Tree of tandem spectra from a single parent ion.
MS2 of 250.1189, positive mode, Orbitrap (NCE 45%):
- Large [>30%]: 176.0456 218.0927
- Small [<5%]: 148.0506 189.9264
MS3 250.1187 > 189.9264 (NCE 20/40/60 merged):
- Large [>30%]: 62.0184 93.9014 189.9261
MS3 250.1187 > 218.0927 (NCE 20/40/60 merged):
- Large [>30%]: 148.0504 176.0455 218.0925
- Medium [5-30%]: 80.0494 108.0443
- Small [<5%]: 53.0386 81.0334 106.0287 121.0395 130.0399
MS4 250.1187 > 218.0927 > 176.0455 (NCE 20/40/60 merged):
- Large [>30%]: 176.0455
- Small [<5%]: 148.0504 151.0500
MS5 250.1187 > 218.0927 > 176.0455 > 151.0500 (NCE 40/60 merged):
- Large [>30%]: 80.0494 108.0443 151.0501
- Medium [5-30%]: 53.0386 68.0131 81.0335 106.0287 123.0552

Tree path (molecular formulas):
C12H16N3O3+ -(CH4O)-> C11H12N3O2+ -(C3H6)-> C8H6N3O2+
Question: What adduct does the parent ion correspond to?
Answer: [M+H]+
Question: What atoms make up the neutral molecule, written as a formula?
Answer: C12H15N3O3
Question: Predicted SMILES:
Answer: CCCOc1ccc2nc(NC(=O)OC)[nH]c2c1
Question: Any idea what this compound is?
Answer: Oxibendazole
